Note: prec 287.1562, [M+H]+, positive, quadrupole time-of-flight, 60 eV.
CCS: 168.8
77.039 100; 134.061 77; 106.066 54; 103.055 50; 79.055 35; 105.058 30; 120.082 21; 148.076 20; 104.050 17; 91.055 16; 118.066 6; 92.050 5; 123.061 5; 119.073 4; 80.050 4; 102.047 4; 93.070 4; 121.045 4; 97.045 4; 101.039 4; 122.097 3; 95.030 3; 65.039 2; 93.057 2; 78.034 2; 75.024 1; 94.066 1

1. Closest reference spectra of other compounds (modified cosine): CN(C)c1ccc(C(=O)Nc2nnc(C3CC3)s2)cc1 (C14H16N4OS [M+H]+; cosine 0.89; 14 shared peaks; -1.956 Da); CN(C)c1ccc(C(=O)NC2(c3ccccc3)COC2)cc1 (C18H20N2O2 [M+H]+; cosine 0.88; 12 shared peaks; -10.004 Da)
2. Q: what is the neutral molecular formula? C17H19FN2O
3. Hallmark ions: 91.055 = benzyl/tropylium, 77.039 = phenyl
4. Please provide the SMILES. c1cc(F)cc(CCNC(=O)c2ccc(N(C)C)cc2)c1
